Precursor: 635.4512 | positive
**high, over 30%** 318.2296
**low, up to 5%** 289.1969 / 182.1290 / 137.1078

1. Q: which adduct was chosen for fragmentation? [2M+H]+
2. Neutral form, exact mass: 317.2216
3. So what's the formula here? C17H27N5O
4. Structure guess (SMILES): O1CCC(CNCc2c[nH]nc2C(C)(C)C)C1c1ccnn1C
5. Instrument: Bruker timsTOF Pro 2
6. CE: 20 eV
7. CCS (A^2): 249.6
